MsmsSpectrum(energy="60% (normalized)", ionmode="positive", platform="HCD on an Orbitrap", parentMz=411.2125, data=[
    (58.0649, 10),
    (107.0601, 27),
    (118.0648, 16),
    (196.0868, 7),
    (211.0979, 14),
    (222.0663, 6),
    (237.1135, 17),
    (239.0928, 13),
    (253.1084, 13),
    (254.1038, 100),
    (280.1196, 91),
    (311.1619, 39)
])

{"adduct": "[M+H]+", "formula": "C21H26N6O3", "smiles": "CN(CCNc1ccc2ncc(-c3ccc(C(N)=O)cc3)n2n1)C(=O)OC(C)(C)C"}
